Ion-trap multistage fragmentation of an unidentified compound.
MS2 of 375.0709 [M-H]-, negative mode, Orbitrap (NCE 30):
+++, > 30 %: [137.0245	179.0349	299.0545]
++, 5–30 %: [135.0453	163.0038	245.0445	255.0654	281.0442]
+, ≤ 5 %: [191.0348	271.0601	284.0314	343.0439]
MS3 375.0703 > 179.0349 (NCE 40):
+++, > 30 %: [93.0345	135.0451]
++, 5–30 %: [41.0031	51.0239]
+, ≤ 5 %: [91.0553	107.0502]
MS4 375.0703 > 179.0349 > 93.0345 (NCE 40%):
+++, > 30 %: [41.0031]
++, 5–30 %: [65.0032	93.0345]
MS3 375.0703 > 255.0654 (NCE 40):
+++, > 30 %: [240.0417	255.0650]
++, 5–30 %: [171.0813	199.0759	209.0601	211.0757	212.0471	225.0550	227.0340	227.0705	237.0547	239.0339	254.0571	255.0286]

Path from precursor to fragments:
C18H15O9- -(C9H8O5)-> C9H7O4- -(C3H2O3)-> C6H5O-
C18H15O9- -(C3H4O5)-> C15H11O4-
Q: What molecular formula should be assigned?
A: C18H16O9
Q: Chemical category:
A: Phenylpropanoids and polyketides > Depsides and depsidones
Q: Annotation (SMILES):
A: COCc1c(O)c(C(=O)O)c(C)c2c1OC(=O)c1c(C)cc(O)c(O)c1O2
Q: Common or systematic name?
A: 3,9,10-Trihydroxy-4-(methoxymethyl)-1,7-dimethyl-6-oxobenzo)b()1,4(benzodioxepine-2-carboxylic acid
